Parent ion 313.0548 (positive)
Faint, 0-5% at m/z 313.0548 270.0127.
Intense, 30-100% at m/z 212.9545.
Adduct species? [M+H]+. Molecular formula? C13H17BrN2O2. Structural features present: amide, methoxy, tertiary amine, benzene ring, piperazine, aryl bromide. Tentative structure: COc1ccc(Br)cc1C(=O)N1CCN(C)CC1. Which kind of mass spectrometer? Orbitrap ID-X. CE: 30% (normalized).
